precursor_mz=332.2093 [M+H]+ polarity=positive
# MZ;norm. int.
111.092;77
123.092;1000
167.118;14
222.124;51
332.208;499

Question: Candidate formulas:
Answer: C12H28F3N5S (+0.8 ppm), C15H30N3O3P (-1.4 ppm), C9H27ClFN9O (+2.8 ppm), C11H27F2N5O4 (-3.3 ppm), C17H25N5O2 (+3.6 ppm); 16 CHNOPSFCl formulas within 10 ppm
Question: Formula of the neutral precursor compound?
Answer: C17H25N5O2
Question: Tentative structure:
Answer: Cc1nn(C)c(C)c1CNC(=O)C1CCCOC1c1ccnn1C
Question: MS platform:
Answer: Bruker timsTOF Pro 2
Question: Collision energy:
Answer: 20 eV
Question: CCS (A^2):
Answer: 172.1
